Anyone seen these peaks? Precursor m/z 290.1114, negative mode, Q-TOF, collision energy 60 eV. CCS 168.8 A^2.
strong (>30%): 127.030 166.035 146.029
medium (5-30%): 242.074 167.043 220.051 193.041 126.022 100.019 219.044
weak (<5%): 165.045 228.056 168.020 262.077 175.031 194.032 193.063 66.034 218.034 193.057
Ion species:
[M-H]-
Formula:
C15H15F2N3O
Structural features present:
amide, benzene ring, pyrrolidine, imidazole
Canonical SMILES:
O=C(c1ccc2[nH]c(C(F)F)nc2c1)N1CC2CCC2C1
